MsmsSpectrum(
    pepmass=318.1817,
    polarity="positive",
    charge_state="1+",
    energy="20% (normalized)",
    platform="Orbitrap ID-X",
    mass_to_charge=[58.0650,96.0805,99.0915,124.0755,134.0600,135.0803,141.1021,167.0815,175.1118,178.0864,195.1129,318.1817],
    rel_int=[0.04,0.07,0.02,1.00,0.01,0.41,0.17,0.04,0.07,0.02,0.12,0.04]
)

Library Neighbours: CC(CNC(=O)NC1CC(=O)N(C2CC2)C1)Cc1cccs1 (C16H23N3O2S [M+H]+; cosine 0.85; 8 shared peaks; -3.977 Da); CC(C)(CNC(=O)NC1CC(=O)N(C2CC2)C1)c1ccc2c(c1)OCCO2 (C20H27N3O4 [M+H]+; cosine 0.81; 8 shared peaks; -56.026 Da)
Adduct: [M+H]+
Neutral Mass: 317.1739
Formula: C17H23N3O3
Precursor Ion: C17H24N3O3+
Name: 3-(1-cyclopropyl-5-oxopyrrolidin-3-yl)-1-[(3-methoxy-5-methylphenyl)methyl]urea
Smiles: COc1cc(C)cc(CNC(=O)NC2CC(=O)N(C3CC3)C2)c1
